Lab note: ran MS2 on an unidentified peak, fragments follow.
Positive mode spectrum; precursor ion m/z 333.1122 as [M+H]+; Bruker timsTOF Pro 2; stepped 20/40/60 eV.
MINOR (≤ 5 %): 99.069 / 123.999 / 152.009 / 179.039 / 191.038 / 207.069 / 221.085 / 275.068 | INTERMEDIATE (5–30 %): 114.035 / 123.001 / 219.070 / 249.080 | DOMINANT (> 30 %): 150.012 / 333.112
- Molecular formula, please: C16H17ClN4O2
- Substructures: tertiary amine; nitrile; benzene ring; morpholine; aryl chloride
- Which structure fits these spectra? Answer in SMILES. Cc1noc(C2CN(Cc3ccc(Cl)cc3C#N)CC(C)O2)n1
